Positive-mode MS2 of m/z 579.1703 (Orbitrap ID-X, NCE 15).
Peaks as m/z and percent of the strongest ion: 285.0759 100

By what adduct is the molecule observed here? [M+H]+. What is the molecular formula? C27H30O14. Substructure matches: phenol; alcohol; methoxy; glycoside; benzene ring. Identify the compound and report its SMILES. COc1cc(OC2OC(COC3OCC(O)C(O)C3O)C(O)C(O)C2O)c2c(=O)cc(-c3ccc(O)cc3)oc2c1. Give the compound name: Yuankanin.
